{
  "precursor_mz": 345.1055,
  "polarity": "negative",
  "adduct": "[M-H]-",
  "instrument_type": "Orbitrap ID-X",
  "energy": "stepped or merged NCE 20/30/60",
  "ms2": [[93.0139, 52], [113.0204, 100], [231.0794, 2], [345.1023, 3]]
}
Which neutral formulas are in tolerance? C18H16F2N2O3 (-0.4 ppm), C8H23ClN8OS2 (+0.9 ppm), C14H15FN8S (+1.0 ppm), C11H16F2N8OS (-2.3 ppm), C13H25ClF2N2S2 (+3.5 ppm); 46 CHNOPSFCl formulas within 5 ppm. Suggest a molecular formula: C18H16F2N2O3. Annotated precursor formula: C18H15F2N2O3-. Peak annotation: 113.0204 C6H3F2-. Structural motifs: amide; lactam; methoxy; benzene ring; aryl fluoride. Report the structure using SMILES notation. COc1ccc(NC(=O)c2c(F)cccc2F)cc1N1CCCC1=O.
